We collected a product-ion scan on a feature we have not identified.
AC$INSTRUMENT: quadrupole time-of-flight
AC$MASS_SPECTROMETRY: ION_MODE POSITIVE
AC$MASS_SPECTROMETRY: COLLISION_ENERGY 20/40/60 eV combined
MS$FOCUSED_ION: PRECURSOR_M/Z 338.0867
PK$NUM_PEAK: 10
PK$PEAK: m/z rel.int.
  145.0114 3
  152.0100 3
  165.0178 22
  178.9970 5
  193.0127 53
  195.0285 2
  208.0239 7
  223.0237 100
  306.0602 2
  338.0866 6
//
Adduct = [M+H]+
Neutral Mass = 337.0784
Precursor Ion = C16H17FNO4S+
Fragments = 223.0237 C11H8FO2S+; 208.0239 C10H7FNOS+; 193.0127 C10H6FOS+
Formula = C16H16FNO4S
Groups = ester, amide, methoxy, benzene ring, thiophene, aryl fluoride
Name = methyl 4-fluoro-3-{[(oxolan-2-yl)formamido]methyl}-1-benzothiophene-2-carboxylate
Smiles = COC(=O)c1sc2cccc(F)c2c1CNC(=O)C1CCCO1
